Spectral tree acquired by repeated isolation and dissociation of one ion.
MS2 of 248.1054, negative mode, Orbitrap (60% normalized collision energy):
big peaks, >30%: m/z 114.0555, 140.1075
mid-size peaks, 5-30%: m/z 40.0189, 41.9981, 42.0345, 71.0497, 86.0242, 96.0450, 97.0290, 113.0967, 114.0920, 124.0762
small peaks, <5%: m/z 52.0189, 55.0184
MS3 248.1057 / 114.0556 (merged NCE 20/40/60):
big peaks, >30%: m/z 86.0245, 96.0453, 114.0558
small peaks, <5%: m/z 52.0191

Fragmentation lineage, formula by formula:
C11H19ClNO3-, minus C6H11ClO gives C5H8NO2-
1. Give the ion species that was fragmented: [M+Cl]-
2. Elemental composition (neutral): C11H19NO3
3. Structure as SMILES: CC(C)C(C)C(=O)NC1(C(=O)O)CCC1
4. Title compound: 1-(2,3-dimethylbutanamido)cyclobutane-1-carboxylic acid
